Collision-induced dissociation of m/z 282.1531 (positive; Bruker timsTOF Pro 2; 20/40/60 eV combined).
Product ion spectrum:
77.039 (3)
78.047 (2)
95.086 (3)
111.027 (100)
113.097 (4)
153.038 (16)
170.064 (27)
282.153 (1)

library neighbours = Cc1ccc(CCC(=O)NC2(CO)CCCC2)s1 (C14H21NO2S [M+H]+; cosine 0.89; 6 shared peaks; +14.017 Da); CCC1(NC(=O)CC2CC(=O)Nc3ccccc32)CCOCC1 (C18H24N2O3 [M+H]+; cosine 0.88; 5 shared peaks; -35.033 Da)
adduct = [M+H]+
candidate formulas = C10H18F3N5O (-1.9 ppm), C15H23NO2S (+3.1 ppm), C10H24ClN5S (+6.2 ppm), C12H21F2NO4 (+7.0 ppm), C7H20ClN9O (-7.5 ppm); 13 CHNOPSFCl formulas within 10 ppm
formula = C15H23NO2S
fragments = 170.064 C8H12NOS+, 153.038 C8H9OS+, 113.097 C7H13O+, 111.027 C6H7S+
smiles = CCC1(NC(=O)CCc2ccc(C)s2)CCOCC1
